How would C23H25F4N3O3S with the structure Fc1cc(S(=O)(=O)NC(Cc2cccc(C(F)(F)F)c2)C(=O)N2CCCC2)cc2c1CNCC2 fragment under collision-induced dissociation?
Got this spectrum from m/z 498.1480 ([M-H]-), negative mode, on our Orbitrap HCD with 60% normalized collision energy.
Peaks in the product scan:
|m/z|intensidade|atribuição|
|:---|:---|:---|
|136.056|0.037|C8H7FN-|
|144.045|0.026||
|146.041|0.150||
|148.056|0.064|C9H7FN-|
|150.072|0.244|C9H9FN-|
|159.042|0.741|C8H6F3-|
|164.051|0.028||
|166.067|0.037||
|214.034|1.000|C9H9FNO2S-|
|229.044|0.073||
